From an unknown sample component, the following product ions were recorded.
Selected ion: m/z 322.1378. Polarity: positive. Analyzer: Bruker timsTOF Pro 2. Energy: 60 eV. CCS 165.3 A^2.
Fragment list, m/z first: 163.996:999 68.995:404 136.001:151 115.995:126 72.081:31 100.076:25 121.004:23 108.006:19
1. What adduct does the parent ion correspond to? [M+H]+
2. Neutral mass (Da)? 321.1300
3. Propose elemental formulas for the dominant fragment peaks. 163.996 C5HF3NO2+; 136.001 C4HF3NO+; 68.995 CF3+
4. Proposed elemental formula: C13H18F3N3O3
5. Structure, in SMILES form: CC(CNC(=O)c1conc1C(F)(F)F)CN1CCOCC1
6. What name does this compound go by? N-[2-methyl-3-(morpholin-4-yl)propyl]-3-(trifluoromethyl)-1,2-oxazole-4-carboxamide
